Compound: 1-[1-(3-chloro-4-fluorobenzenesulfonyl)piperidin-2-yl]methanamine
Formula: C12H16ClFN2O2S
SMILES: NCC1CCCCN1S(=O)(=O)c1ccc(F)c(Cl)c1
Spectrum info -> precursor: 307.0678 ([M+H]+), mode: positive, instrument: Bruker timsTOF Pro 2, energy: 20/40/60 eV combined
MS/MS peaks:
       m/z     height annotation
  290.0421        100 C12H14ClFNO2S+
  128.9909         59   C6H3ClF+
  307.0689         41 C12H17ClFN2O2S+
  192.9529         32 C6H3ClFO2S+
  235.9952         30 C8H8ClFNO2S+
  156.9971         16
  108.9844         10    C6H2Cl+
  221.9793          8 C7H6ClFNO2S+
   98.0970          4    C6H12N+
CCS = 168.5
